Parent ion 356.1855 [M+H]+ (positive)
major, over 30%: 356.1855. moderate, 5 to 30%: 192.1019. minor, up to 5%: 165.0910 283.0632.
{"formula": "C21H25NO4", "fragments": "192.1019 C11H14NO2+, 165.0910 C10H13O2+", "class": "Alkaloids and derivatives / Protoberberine alkaloids and derivatives", "groups": "methoxy, tertiary amine, benzene ring", "smiles": "COc1cc2c(cc1OC)C1Cc3ccc(OC)c(OC)c3CN1CC2", "name": "Rotundine", "reported_from": "Corydalis cava, Stephania venosa, among others", "instrument": "Orbitrap ID-X", "collision_energy": "20% (normalized)"}
